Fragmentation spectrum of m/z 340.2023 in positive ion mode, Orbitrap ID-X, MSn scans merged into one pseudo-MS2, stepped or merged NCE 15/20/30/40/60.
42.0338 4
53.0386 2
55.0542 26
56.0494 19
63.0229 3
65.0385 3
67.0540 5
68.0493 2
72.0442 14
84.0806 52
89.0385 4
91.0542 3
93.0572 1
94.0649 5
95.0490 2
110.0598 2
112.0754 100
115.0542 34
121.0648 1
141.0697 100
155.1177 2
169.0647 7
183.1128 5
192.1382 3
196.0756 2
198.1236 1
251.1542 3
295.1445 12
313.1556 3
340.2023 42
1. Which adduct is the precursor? [M+H]+
2. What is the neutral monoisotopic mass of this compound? 339.1947
3. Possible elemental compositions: C11H27FN7O2P (+0.7 ppm), C13H25N9S (-1.0 ppm), C20H25N3O2 (+1.0 ppm), C10H23F2N9O2 (+2.2 ppm), C15H25F4N3O (+4.9 ppm); 15 CHNOPSFCl formulas within 5 ppm
4. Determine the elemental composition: C20H25N3O2
5. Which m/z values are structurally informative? 84.0806 = tetrahydropyridinium (piperidine type)
6. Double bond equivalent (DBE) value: 10
7. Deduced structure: CN(C)C(=O)N1CCC(C(=O)NCc2cccc3ccccc23)CC1
